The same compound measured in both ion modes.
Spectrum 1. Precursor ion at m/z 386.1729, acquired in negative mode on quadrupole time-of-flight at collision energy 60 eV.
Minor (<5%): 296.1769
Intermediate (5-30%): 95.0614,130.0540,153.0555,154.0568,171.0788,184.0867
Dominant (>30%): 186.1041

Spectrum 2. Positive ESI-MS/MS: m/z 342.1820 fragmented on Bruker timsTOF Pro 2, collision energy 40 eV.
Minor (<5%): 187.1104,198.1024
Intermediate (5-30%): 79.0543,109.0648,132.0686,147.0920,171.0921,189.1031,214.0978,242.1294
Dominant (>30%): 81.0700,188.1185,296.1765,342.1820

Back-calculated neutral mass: 341.1747 from 386.1729 as [M+HCOO]-, 341.1747 from 342.1820 as [M+H]+.
Question: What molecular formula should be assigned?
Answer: C19H23N3O3
Question: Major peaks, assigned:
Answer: from the [M+H]+ precursor, 296.1765 C18H22N3O+, 242.1294 C14H16N3O+, 214.0978 C12H12N3O+, 188.1185 C11H14N3+, 81.0700 C6H9+
Question: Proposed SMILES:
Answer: N(C(=O)C1CCC(C(=O)O)CC1)c1cccc(-n2nc(C)cc2C)c1
Question: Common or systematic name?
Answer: (1r,4r)-4-{[3-(3,5-dimethyl-1H-pyrazol-1-yl)phenyl]carbamoyl}cyclohexane-1-carboxylic acid
